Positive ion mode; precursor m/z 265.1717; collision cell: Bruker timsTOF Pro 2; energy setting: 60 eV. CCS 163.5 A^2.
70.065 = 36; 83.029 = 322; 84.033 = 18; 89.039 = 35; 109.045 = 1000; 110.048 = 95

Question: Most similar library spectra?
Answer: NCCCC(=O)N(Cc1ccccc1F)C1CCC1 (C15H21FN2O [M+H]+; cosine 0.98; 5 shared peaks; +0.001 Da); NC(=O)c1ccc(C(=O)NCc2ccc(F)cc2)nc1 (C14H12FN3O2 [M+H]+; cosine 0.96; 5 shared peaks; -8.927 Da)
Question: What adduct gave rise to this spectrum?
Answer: [M+H]+
Question: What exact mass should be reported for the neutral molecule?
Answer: 264.1638
Question: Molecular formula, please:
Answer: C15H21FN2O
Question: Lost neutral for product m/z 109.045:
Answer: C8H16N2O
Question: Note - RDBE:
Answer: 6
Question: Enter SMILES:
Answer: CCN(Cc1cccc(F)c1)C(=O)CC1(N)CCC1
